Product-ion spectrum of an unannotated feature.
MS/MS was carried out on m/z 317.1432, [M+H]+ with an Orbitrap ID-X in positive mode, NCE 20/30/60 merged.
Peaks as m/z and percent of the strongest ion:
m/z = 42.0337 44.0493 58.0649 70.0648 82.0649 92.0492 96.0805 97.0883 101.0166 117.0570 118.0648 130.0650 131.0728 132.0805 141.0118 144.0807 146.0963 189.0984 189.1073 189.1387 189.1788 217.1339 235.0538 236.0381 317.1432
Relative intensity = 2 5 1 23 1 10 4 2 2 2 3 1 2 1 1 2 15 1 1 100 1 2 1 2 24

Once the [M+H]+ adduct is accounted for, M = 317.1432 - 1.0073 = 316.1359 Da.
Of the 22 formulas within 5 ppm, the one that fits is C16H20N4OS (+0.4 ppm, RDBE 9).
Formulas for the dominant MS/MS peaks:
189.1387 C12H17N2+, loss of C4H4N2OS
146.0963 C10H12N+, loss of C6H9N3OS
96.0805 C6H10N+, loss of C10H11N3OS
92.0492 C6H6N+, loss of C10H15N3OS
70.0648 C4H8N+, loss of C12H13N3OS
44.0493 C2H6N+, loss of C14H15N3OS
Annotation: O=C(CN1CCC(Cc2cccnc2)CC1)Nc1nccs1, C16H20N4OS
